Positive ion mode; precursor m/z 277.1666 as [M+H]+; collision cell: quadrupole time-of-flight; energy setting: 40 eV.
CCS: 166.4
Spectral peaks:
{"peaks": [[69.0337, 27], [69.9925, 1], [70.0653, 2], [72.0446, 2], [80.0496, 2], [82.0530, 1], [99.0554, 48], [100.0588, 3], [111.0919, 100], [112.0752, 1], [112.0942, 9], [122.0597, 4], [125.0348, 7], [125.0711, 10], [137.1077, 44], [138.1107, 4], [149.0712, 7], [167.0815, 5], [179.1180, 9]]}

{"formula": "C14H20N4O2", "groups": "amide; pyrazole", "smiles": "Cc1cc(NC(=O)CC(C)n2nc(C)c(C)c2C)no1"}
